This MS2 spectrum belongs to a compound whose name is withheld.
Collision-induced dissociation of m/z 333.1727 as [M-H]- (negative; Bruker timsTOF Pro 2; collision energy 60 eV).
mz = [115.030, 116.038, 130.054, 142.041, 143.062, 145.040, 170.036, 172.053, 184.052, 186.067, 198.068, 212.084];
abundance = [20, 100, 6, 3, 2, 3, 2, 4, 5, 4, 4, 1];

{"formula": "C20H22N4O", "smiles": "Cc1cccc(N2CCN(C(=O)c3ccc4[nH]cnc4c3)CC2)c1C"}
